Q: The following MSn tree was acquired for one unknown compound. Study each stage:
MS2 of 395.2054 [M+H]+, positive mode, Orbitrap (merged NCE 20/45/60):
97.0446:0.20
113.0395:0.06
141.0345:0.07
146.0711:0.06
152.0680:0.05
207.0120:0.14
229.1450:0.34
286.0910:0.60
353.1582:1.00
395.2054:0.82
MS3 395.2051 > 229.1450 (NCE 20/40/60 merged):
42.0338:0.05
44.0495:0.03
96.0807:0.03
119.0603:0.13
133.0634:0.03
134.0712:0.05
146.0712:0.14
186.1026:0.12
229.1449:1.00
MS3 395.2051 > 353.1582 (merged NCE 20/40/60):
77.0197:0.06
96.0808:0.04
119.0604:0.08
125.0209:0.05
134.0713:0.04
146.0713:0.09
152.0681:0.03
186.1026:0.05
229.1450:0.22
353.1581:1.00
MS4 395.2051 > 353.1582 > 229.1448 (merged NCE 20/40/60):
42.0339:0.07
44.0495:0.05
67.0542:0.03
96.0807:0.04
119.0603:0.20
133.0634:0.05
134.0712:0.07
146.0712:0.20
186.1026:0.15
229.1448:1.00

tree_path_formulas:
C20H26F3N4O+ -(C7H9F3O)-> C13H17N4+
C20H26F3N4O+ -(C3H6)-> C17H20F3N4O+ -(C4H3F3O)-> C13H17N4+
Elemental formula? C20H25F3N4O. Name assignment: 4,4,4-trifluoro-1-{5-[1-(propan-2-yl)-1H-1,3-benzodiazol-2-yl]-octahydropyrrolo[3,4-c]pyrrol-2-yl}butan-1-one. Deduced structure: CC(C)n1c(N2CC3CN(C(=O)CCC(F)(F)F)CC3C2)nc2ccccc21.
